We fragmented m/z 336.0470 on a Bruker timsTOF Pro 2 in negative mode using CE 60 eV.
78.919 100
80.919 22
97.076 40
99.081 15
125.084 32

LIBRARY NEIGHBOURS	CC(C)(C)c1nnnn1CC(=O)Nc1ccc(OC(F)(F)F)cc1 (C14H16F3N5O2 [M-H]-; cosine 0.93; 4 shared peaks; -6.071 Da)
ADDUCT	[M-H]-
FORMULA	C13H16BrN5O
RDBE	8
SMILES	CC(C)(C)c1nnnn1CC(=O)Nc1ccc(Br)cc1
